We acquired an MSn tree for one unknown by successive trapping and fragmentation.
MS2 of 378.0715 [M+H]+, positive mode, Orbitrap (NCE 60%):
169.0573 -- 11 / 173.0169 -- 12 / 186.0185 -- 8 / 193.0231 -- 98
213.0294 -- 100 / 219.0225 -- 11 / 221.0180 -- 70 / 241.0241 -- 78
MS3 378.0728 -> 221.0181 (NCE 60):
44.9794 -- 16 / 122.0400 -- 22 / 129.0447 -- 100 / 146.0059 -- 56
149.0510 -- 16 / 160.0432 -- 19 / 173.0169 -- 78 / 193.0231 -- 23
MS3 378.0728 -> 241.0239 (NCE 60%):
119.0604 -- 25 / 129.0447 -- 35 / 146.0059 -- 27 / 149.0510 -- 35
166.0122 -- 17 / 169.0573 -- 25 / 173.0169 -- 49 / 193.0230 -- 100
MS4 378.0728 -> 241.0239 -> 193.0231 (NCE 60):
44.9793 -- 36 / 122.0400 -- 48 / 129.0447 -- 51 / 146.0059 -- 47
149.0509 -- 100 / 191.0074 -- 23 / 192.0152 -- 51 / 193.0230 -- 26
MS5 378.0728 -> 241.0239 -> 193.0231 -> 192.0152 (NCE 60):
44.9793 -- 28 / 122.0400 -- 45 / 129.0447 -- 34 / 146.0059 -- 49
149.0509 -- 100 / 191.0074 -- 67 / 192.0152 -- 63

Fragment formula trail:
C17H14F2N3O3S+ -(C7H8FNO2)-> C10H6FN2OS+
C17H14F2N3O3S+ -(C7H7NO2)-> C10H7F2N2OS+ -(CHFO)-> C9H6FN2S+ -(H)-> C9H5FN2S+
1. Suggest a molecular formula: C17H13F2N3O3S
2. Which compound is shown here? 3-amino-N-(1,3-benzodioxol-5-yl)-6-(difluoromethyl)-4-methylthieno[2,3-b]pyridine-2-carboxamide
3. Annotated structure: Cc1cc(C(F)F)nc2sc(C(=O)Nc3ccc4c(c3)OCO4)c(N)c12
